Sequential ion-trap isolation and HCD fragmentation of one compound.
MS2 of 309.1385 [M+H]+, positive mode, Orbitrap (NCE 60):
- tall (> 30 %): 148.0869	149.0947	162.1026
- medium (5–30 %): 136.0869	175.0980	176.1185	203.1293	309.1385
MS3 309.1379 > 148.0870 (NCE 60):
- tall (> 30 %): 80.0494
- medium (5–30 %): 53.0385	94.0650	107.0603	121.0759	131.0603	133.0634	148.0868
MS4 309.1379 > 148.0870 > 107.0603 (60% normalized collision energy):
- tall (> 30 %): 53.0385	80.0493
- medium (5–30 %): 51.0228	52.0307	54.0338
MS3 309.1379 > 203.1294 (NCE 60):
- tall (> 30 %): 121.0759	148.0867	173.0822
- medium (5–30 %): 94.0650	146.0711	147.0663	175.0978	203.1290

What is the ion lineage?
C14H21N4O2S+ -(C6H11NO2S)-> C8H10N3+ -(C2H3N)-> C6H7N2+
C14H21N4O2S+ -(C3H6O2S)-> C11H15N4+
{"formula": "C14H20N4O2S", "smiles": "O=S(=O)(C1CC1)N1CCN(c2ncnc3c2CCC3)CC1"}
